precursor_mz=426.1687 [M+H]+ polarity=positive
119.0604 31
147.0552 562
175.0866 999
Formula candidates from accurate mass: C22H24ClN5O2 (-1.0 ppm), C16H25F2N3O8 (+1.1 ppm), C18H25FN5O4P (-3.3 ppm); 79 CHNOPSFCl formulas within 5 ppm. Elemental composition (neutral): C22H24ClN5O2. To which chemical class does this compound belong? Organoheterocyclic compounds / Benzimidazoles. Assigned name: domperidone. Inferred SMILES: c12ccccc1n(CCCN1CCC(n3c(=O)[nH]c4cc(Cl)ccc43)CC1)c(=O)[nH]2. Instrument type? Orbitrap ID-X. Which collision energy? NCE 45.
